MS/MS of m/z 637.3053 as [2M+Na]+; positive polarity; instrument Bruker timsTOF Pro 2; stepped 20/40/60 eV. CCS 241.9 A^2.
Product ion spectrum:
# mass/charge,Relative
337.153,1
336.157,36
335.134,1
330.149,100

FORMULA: C17H22FNO3
RDBE: 7
